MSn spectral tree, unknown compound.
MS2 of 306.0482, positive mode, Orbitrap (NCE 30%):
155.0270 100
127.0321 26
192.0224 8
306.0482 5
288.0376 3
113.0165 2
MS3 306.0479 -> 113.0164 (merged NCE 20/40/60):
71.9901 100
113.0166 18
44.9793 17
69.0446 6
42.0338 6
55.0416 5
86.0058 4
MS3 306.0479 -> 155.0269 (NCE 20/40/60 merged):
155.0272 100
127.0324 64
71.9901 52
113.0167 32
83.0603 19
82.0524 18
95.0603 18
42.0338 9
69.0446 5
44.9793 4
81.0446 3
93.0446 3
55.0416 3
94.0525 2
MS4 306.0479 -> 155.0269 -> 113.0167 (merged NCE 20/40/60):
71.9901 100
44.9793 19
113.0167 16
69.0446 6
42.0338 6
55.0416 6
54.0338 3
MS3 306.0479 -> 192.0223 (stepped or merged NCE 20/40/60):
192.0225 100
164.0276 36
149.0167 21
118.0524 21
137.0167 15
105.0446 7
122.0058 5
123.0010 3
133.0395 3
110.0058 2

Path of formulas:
C12H12N5OS2+ -(C8H7N3OS)-> C4H5N2S+
C12H12N5OS2+ -(C6H5N3S)-> C6H7N2OS+ -(C2H2O)-> C4H5N2S+
C12H12N5OS2+ -(C4H6N2S)-> C8H6N3OS+
Adduct	[M+H]+
Formula	C12H11N5OS2
Smiles	Cn1ccnc1SCC(=O)Nc1cccc2nsnc12
